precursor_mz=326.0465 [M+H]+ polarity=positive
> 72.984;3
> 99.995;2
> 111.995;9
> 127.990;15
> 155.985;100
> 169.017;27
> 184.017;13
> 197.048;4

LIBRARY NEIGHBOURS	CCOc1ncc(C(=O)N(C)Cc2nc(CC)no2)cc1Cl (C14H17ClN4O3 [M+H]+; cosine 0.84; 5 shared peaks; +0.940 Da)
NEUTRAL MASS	325.0385
FORMULA	C14H13Cl2N3O2
PRECURSOR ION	C14H14Cl2N3O2+
NAME	5-chloro-N-(5-chloropyridin-2-yl)-6-ethoxy-N-methylpyridine-3-carboxamide
SMILES	N(C)(C(=O)c1cnc(OCC)c(Cl)c1)c1ccc(Cl)cn1
INSTRUMENT	Bruker timsTOF Pro 2
COLLISION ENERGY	40 eV
CCS	176.2
